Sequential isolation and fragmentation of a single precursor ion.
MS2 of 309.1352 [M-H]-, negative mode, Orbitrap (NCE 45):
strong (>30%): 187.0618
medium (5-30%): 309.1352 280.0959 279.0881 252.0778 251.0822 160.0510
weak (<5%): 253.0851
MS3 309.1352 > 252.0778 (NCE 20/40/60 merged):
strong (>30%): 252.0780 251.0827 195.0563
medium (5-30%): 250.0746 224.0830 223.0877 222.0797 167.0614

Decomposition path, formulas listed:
C17H17N4O2- -(C3H7N)-> C14H10N3O2-
Formula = C17H18N4O2
Smiles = CCOc1ccc(C2C3=C(CCCC3=O)Nc3ncnn32)cc1
